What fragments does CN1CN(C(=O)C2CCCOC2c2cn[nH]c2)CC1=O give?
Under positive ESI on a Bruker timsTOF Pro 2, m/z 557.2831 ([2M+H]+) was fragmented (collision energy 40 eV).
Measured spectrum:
99.055,2.4 [C4H7N2O+]
135.056,2.9 [C7H7N2O+]
135.092,12.5 [C8H11N2+]
151.087,2.5 [C8H11N2O+]
168.066,2.7 [C8H10NO3+]
179.082,14.6 [C9H11N2O2+]
236.104,6.6 [C11H14N3O3+]
279.146,100.0 [C13H19N4O3+]
